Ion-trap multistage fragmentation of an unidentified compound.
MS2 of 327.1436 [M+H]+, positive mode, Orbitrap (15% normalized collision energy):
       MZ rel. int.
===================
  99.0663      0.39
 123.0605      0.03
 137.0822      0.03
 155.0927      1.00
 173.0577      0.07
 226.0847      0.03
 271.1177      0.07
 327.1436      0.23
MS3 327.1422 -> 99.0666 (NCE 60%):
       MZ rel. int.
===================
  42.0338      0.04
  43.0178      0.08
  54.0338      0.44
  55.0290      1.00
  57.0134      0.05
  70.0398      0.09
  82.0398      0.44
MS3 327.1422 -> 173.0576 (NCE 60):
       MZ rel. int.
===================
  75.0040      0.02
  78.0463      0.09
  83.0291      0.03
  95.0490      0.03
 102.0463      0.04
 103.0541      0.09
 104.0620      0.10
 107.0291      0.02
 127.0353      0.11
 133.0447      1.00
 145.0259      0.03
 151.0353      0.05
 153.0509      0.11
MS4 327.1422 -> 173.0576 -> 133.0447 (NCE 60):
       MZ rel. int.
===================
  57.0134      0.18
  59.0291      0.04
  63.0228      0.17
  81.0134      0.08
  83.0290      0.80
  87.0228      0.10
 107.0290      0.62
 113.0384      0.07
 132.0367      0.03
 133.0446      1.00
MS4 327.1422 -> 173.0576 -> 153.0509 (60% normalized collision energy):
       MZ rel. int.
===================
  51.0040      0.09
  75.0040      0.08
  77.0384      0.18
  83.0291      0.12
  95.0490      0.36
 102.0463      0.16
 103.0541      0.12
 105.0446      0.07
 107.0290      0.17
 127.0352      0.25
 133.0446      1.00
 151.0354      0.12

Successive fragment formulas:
C15H18F3N4O+ -(C12H11F3O)-> C3H7N4+
C15H18F3N4O+ -(C6H10N4O)-> C9H8F3+ -(F2H2)-> C9H6F+
C15H18F3N4O+ -(C6H10N4O)-> C9H8F3+ -(FH)-> C9H7F2+
formula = C15H17F3N4O
smiles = CCC(=O)NCc1cn(C(C)c2ccc(C(F)(F)F)cc2)nn1
